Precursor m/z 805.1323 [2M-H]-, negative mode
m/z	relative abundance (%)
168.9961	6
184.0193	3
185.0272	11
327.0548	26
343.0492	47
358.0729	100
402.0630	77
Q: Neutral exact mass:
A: 403.0701
Q: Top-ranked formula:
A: C17H16F3NO5S
Q: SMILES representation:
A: COc1ccc(CC(=O)O)cc1S(=O)(=O)Nc1ccc(C)c(C(F)(F)F)c1
Q: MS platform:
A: Bruker timsTOF Pro 2
Q: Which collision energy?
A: 20/40/60 eV combined
Q: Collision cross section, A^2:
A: 254.2
